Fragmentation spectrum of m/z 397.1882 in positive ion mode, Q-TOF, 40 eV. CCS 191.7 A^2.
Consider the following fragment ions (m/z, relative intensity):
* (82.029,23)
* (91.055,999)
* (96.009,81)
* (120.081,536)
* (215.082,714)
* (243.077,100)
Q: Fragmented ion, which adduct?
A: [M+H]+
Q: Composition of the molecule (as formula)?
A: C21H24N4O4
Q: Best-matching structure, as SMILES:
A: O=C(Cn1c(=O)ccn(Cc2ccccc2)c1=O)N1CCN(C(=O)C2CC2)CC1
Q: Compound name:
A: 1-benzyl-3-[2-(4-cyclopropanecarbonylpiperazin-1-yl)-2-oxoethyl]-1,2,3,4-tetrahydropyrimidine-2,4-dione
